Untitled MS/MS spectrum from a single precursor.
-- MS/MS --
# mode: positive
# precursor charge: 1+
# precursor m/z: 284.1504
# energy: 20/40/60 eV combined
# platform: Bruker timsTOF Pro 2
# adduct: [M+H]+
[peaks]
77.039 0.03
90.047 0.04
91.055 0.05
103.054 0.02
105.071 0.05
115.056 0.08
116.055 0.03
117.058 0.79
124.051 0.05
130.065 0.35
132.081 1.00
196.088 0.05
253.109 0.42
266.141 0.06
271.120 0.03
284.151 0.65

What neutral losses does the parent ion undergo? CH5N (methylamine) to 253.109. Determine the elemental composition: C15H17N5O. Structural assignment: c1cc2c(cc1CNc1ccc(C(=O)NC)nn1)CNC2. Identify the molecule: 6-{[(2,3-dihydro-1H-isoindol-5-yl)methyl]amino}-N-methylpyridazine-3-carboxamide.
